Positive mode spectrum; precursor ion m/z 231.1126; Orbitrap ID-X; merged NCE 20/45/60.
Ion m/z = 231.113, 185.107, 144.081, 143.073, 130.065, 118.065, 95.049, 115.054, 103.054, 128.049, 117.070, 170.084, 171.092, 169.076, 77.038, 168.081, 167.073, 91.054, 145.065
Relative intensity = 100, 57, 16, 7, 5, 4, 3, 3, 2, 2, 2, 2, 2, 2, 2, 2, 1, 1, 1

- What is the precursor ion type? [M+H]+
- Formula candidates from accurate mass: C13H14N2O2 (-0.9 ppm), C5H16ClFN6O (-2.1 ppm), C6H14N8S (-3.9 ppm), C8H14F4N2O (+4.8 ppm), C8H17F3N2S (-4.9 ppm); 7 CHNOPSFCl formulas within 5 ppm
- Best-fit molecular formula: C13H14N2O2
- Best-matching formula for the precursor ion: C13H15N2O2+
- For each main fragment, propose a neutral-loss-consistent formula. 185.107 C12H13N2+
- Which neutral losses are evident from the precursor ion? CH2O2 (formic acid (or H2O + CO)) to 185.107
- What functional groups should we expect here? carboxylic acid; benzene ring; pyrazole
- What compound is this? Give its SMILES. Cc1nn(-c2ccccc2)c(C)c1CC(=O)O
